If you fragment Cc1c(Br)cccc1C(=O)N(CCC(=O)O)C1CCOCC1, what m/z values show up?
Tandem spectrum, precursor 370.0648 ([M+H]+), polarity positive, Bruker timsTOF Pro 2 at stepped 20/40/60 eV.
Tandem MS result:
89.039 [3%] [C7H5+]
90.047 [6%] [C7H6+]
168.965 [36%] [C7H6Br+]
196.960 [100%] [C8H6BrO+]
352.055 [4%] [C16H19BrNO3+]
370.066 [7%] [C16H21BrNO4+]
